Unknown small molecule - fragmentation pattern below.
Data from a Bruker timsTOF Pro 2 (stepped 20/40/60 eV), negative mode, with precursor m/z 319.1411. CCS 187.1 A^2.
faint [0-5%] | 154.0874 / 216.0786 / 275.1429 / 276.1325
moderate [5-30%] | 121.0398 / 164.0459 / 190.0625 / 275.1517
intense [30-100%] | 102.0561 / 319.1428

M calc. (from [M-H]-): 319.1411 + 1.0073 = 320.1484 Da
Formula: C15H20N4O4, -0.2 ppm, RDBE 8 (one of 30 candidates at 10 ppm).
Going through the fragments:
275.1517 C14H19N4O2-, loss of carbon dioxide (CO2)
190.0625 C9H8N3O2-, loss of C6H11NO2
164.0459 C7H6N3O2-, loss of C8H13NO2
154.0874 C8H12NO2-, loss of C7H7N3O2
121.0398 C6H5N2O-, loss of C9H14N2O3
102.0561 C4H8NO2-, loss of C11H11N3O2
Proposed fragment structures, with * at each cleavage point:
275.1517 *CN(CC)C1CC(NC(=O)c2ccc(C(N)=O)nc2)C1
164.0459 *NC(=O)c1ccc(C(N)=O)nc1
154.0874 *C1CC(N(CC)CC(=O)O)C1
121.0398 *c1ccc(C(N)=O)nc1
Final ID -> CCN(CC(=O)O)C1CC(NC(=O)c2ccc(C(N)=O)nc2)C1 | C15H20N4O4
